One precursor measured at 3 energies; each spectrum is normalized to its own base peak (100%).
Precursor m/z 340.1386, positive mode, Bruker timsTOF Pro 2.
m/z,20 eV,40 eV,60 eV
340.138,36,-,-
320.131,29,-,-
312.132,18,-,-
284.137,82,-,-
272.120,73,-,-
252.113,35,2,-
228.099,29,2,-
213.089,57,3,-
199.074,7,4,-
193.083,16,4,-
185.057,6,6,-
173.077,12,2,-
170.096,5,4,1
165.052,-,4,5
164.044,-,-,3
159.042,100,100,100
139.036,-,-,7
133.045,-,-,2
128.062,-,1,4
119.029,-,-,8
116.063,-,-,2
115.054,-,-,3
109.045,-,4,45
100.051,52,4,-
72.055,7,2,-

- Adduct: [M+H]+
- Major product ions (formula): 320.131 C15H16F2N5O+; 228.099 C12H13F3N+; 213.089 C12H12F3+; 193.083 C12H11F2+; 173.077 C12H10F+; 159.042 C8H6F3+; 109.045 C7H6F+
- Chemical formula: C15H16F3N5O
- Annotation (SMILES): O=C(Cn1cnnn1)NCC1(c2cccc(C(F)(F)F)c2)CCC1
